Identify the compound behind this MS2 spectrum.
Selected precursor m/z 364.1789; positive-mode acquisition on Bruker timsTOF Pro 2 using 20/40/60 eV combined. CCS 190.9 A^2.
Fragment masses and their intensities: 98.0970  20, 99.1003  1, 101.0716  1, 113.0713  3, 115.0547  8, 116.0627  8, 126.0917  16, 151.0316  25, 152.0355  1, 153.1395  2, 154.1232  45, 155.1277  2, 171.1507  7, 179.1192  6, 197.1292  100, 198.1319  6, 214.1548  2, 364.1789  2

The [M+H]+ assignment implies a neutral mass of 364.1789 - 1.0073 = 363.1716 Da.
Accurate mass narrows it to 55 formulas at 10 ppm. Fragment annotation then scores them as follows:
C14H23F2N5O4 -0.5 ppm, 96%
C19H26ClN3O2 +0.7 ppm, 96%
C18H26N3O3P +1.2 ppm, 96%
The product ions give C19H26ClN3O2 and C14H23F2N5O4 the same support; formula: C19H26ClN3O2 (+0.7 ppm, RDBE 8).
Interpretation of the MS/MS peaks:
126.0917 C7H12NO+, loss of C12H15ClN2O
98.0970 C6H12N+, loss of C13H15ClN2O2
Solution: 4-{[({1-[(2-chlorophenyl)methyl]-3,5-dimethyl-1H-pyrazol-4-yl}methyl)amino]methyl}oxan-4-ol (C19H26ClN3O2), SMILES Cc1nn(Cc2ccccc2Cl)c(C)c1CNCC1(O)CCOCC1.
